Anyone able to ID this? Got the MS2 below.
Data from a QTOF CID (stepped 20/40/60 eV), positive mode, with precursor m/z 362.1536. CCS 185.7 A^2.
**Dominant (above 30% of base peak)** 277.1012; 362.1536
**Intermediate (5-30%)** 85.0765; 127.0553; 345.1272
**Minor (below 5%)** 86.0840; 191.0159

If [M+H]+ is correct, the neutral compound is 362.1536 - 1.0073 = 361.1463 Da.
Taking C18H23N3O3S from the 77 candidates at 10 ppm (+0.9 ppm error, RDBE 9).
Observed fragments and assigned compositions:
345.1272 C18H21N2O3S+, loss of ammonia (H3N)
277.1012 C14H17N2O2S+, loss of C4H7NO
127.0553 C10H7+, loss of C8H17N3O3S
86.0840 C4H10N2+, loss of C14H14NO3S
85.0765 C4H9N2+, loss of C14H15NO3S
These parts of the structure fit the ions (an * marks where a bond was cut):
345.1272 *C(C)(C)C(=O)N1CCN(S(=O)(=O)c2ccc3ccccc3c2)CC1
277.1012 *N1CCN(S(=O)(=O)c2ccc3ccccc3c2)CC1
127.0553 *c1ccc2ccccc2c1
86.0840 *N1CCN(*)CC1
Thus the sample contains 2-amino-2-methyl-1-[4-(naphthalene-2-sulfonyl)piperazin-1-yl]propan-1-one (C18H23N3O3S), drawn as CC(C)(N)C(=O)N1CCN(S(=O)(=O)c2ccc3ccccc3c2)CC1.
